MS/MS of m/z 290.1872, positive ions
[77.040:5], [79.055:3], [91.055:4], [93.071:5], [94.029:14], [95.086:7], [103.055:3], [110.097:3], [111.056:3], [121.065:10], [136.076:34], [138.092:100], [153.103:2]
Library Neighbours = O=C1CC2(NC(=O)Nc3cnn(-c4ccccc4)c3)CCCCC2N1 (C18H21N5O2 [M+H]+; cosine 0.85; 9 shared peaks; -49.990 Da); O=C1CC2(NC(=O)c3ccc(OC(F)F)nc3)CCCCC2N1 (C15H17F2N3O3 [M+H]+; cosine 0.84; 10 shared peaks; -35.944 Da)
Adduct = [M+H]+
Formula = C16H23N3O2
Fragments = 138.092 C8H12NO+; 136.076 C8H10NO+; 121.065 C8H9O+; 95.086 C7H11+; 94.029 C5H4NO+; 93.071 C7H9+; 91.055 C7H7+; 77.040 C6H5+
Smiles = CC(C)n1cccc1C(=O)NC12CCCCC1NC(=O)C2
Instrument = Bruker timsTOF Pro 2
Collision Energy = stepped 20/40/60 eV
Ccs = 172.5
